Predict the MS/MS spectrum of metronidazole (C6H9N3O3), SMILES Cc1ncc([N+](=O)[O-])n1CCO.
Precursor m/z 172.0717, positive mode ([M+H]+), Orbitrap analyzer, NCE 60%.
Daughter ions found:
W [<5%]: 57.0208 / 81.0446 [C4H5N2+]
M [5-30%]: 41.0260 / 43.0178 [C2H3O+] / 56.0368 / 98.0473 / 111.0426 [C4H5N3O+] / 128.0454 [C4H6N3O2+]
S [>30%]: 42.0338 / 45.0334 [C2H5O+] / 82.0524 [C4H6N2+]
